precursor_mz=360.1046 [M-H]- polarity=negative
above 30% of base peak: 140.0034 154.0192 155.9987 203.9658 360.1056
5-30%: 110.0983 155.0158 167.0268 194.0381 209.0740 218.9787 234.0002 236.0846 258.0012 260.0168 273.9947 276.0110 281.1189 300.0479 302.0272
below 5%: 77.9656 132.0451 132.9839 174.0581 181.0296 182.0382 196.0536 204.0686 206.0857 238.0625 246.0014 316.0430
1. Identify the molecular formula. C16H24ClNO4S
2. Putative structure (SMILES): COc1cc(C)c(S(=O)(=O)NC2CCOC(C(C)C)C2)cc1Cl
3. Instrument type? Bruker timsTOF Pro 2
4. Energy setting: 40 eV
5. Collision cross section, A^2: 184.2
